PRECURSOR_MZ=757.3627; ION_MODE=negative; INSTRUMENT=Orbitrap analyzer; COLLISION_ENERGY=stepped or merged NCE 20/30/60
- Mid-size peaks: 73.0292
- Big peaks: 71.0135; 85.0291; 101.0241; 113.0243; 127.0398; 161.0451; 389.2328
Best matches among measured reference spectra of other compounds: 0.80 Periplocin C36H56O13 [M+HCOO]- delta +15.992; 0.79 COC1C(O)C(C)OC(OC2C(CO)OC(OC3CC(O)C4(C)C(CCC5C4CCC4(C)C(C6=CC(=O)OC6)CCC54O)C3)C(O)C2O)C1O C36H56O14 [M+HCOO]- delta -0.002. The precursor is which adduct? [M+HCOO]-. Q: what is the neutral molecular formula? C36H56O14. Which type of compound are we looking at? Steroids and steroid derivatives / Steroid lactones. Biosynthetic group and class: Terpenoids > Steroids. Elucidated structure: COC1C(O)C(OC2CC(O)C3(C)C(CCC4C3CCC3(C)C(C5=CC(=O)OC5)CCC43O)C2)OC(C)C1OC1OC(CO)C(O)C(O)C1O. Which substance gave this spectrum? Acobioside a. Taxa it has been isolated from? Acokanthera oblongifolia.
